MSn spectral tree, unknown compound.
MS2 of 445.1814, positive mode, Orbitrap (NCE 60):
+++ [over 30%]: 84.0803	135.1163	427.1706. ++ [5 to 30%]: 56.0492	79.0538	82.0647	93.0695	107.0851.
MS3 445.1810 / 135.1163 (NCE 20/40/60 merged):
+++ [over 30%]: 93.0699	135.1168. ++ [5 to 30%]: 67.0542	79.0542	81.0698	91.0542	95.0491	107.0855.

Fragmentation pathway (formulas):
C25H31Cl2N2O+, minus C15H16Cl2N2O gives C10H15+
{"adduct": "[M+H]+", "formula": "C25H30Cl2N2O", "smiles": "OC(c1cc(C23CC4CC(CC(C4)C2)C3)nc2c(Cl)cc(Cl)cc12)C1CCCCN1"}
